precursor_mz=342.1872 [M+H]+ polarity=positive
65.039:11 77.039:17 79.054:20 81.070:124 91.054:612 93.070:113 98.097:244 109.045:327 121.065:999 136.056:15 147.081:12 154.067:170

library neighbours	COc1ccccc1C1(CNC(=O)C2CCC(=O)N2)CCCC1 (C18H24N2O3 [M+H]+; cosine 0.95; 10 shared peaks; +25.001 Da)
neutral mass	341.1791
formula	C21H24FNO2
precursor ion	C21H25FNO2+
smiles	COc1ccccc1C1(CNC(=O)Cc2ccc(F)cc2)CCCC1
instrument	Bruker timsTOF Pro 2
collision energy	40 eV
ccs	178.0
